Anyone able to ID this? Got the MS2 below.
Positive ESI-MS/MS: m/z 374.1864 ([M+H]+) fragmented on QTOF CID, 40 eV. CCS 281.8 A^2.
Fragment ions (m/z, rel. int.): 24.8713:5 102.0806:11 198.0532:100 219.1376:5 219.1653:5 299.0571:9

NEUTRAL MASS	373.1790
PRECURSOR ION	C23H24N3O2+
FRAGMENTS	102.0806 C4H10N2O+
FORMULA	C23H23N3O2
RDBE	14
GROUPS	amide, tertiary amine, benzene ring, pyridine, piperazine
NAME	4-methyl-2-phenyl-1-[4-(pyridin-3-yloxy)benzoyl]piperazine
SMILES	CN1CCN(C(=O)c2ccc(Oc3cccnc3)cc2)C(c2ccccc2)C1
